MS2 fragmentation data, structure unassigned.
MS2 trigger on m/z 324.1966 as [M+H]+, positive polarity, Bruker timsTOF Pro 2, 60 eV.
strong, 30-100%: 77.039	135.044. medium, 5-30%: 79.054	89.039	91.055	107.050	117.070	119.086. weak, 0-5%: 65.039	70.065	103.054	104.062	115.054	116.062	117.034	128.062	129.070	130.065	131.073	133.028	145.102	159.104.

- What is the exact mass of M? 323.1885
- Seeing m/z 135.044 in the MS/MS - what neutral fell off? C13H19N
- Suggest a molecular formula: C21H25NO2
- Index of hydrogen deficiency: 10
- Which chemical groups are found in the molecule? carboxylic acid; tertiary amine; benzene ring; piperidine
- Give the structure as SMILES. CCc1ccc(C2CCCN(Cc3cccc(C(=O)O)c3)C2)cc1
